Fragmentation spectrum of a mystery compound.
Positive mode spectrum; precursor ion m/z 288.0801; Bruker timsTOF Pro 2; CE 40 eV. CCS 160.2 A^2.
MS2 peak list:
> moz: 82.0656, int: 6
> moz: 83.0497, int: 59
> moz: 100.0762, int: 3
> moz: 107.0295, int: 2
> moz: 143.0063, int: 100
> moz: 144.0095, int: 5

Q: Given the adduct [M+H]+, what is the neutral mass? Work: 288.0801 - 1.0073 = 287.0728 Da.
40 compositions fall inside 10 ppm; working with C13H15ClFNO3 (+1.3 ppm; RDBE 6).
Consistent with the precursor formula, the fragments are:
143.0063 C7H5ClF+, loss of C6H11NO3
83.0497 C5H7O+, loss of C8H9ClFNO2
82.0656 C5H8N+, loss of C8H8ClFO3
Formula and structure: C13H15ClFNO3; O=C(Cc1c(F)cccc1Cl)NCC1(O)CCOC1
